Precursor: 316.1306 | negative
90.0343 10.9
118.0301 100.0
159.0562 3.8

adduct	[M-H]-
candidate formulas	C16H19N3O4 (+1.0 ppm), C12H23F3NO3P (+3.5 ppm), C13H26ClF2NOS (-4.1 ppm), C9H16FN9O3 (+5.9 ppm), C8H24ClN7O2S (-6.9 ppm); 41 CHNOPSFCl formulas within 10 ppm
formula	C16H19N3O4
smiles	CCC(C)C(NC(=O)c1cc(-c2ccccc2O)[nH]n1)C(=O)O
instrument	Bruker timsTOF Pro 2
collision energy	60 eV
ccs	176.4
